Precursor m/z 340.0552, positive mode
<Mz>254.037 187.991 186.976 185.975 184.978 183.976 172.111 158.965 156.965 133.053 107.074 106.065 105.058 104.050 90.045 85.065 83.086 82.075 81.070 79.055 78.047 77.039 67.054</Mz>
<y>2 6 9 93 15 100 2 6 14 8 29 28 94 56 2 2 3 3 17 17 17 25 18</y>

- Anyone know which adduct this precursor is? [M+H]+
- Enter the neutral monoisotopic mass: 339.0470
- Molecular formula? C15H18BrNO3
- Signature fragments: 77.039 = phenyl
- Candidate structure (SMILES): Cc1ccc(NC(=O)CC2(C(=O)O)CCCC2)c(Br)c1
- Instrument: Bruker timsTOF Pro 2
- Collision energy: 60 eV
- CCS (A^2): 168.2
